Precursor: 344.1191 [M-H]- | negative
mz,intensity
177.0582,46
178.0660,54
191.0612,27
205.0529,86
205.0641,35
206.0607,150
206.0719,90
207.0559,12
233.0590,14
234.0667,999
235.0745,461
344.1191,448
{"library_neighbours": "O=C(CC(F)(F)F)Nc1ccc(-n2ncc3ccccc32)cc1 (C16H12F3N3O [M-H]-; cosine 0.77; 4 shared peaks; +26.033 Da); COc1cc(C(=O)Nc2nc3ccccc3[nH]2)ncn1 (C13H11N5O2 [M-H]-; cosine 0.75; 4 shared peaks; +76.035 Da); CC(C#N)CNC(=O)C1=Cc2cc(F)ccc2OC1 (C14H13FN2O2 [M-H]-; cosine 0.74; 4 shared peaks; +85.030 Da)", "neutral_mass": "345.1277", "candidate_formulas": "C11H22F2N3O5P (-0.4 ppm), C12H22ClF2N3O4 (-0.9 ppm), C21H16FN3O (-4.0 ppm), C12H27NO6S2 (-4.6 ppm); 30 CHNOPSFCl formulas within 5 ppm", "formula": "C21H16FN3O", "groups": "benzene ring, pyridine, pyrazole, aryl fluoride", "smiles": "c1(COc2cccc(-c3[nH]ncc3-c3ccncc3)c2)ccc(F)cc1", "name": "LolCDE-IN-1", "instrument": "Orbitrap ID-X, MSn scans merged into one pseudo-MS2", "collision_energy": "NCE 20/30/40/60 merged"}
